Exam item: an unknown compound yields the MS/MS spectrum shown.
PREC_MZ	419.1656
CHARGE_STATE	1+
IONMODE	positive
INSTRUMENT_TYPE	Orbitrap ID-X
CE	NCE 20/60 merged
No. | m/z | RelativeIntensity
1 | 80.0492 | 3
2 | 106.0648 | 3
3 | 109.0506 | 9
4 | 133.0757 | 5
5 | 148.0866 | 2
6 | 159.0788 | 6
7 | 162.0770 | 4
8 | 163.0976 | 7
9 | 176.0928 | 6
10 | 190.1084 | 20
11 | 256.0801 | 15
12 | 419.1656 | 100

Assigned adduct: [M+H]+. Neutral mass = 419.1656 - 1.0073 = 418.1583 Da.
87 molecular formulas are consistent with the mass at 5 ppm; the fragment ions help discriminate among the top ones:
C17H17F3N10 -1.6 ppm, 100%
C16H21F3N6O4 +1.6 ppm, 100%
C12H23N10O5P -1.7 ppm, 100%
C22H22N6OS +1.8 ppm, 100%
C13H23ClN10O4 -2.2 ppm, 100%
Candidate C17H17F3N10 preferred (-1.6 ppm, RDBE 13); candidates such as C16H21F3N6O4 achieve the same coverage only with more heteroatom kinds.
Here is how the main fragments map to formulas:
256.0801 C10H9F3N5+, loss of C7H9N5
190.1084 C9H12N5+, loss of C8H6F3N5
176.0928 C8H10N5+, loss of C9H8F3N5
162.0770 C7H8N5+, loss of C10H10F3N5
What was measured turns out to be Cc1nc2ncnn2c(N2CCN(c3ccc4nnc(C(F)(F)F)n4n3)CC2)c1C, i.e. C17H17F3N10.
